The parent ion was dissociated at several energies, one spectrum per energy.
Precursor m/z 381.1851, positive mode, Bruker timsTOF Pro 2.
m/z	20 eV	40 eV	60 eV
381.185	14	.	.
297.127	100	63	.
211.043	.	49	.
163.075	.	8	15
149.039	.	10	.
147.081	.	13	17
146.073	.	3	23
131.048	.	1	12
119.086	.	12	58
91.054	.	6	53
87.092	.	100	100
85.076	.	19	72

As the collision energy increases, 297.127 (C14H21N2O3S+) gives way to 87.092 (C4H11N2+) as the dominant ion.
Q: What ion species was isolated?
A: [M+H]+
Q: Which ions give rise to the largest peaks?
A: 297.127 C14H21N2O3S+, 211.043 C10H11O3S+, 147.081 C10H11O+, 146.073 C10H10O+, 131.048 C9H7O+, 119.086 C9H11+, 91.054 C7H7+, 87.092 C4H11N2+
Q: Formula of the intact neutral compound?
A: C19H28N2O4S
Q: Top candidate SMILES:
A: CC1(C)Cc2cccc(S(=O)(=O)N3CCN(C(=O)C(C)(C)C)CC3)c2O1
